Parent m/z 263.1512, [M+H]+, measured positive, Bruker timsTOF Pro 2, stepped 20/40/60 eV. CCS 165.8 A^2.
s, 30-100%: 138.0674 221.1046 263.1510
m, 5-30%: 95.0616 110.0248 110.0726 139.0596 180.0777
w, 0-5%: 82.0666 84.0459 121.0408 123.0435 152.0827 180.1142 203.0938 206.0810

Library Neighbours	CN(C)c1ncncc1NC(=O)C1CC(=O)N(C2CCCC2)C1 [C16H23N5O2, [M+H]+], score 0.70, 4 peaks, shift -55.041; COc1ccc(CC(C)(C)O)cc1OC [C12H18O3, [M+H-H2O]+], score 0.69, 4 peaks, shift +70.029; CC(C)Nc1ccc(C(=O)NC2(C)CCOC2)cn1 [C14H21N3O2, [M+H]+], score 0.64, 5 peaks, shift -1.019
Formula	C13H18N4O2
Fragments	221.1046 C10H13N4O2+, 180.1142 C9H14N3O+, 138.0674 C6H8N3O+, 121.0408 C6H5N2O+, 110.0726 C5H8N3+, 110.0248 C5H4NO2+, 95.0616 C5H7N2+, 84.0459 C4H6NO+
Rdbe	7
Smiles	Cc1cc(C(=O)Nc2c(C)nn(C(C)C)c2C)no1
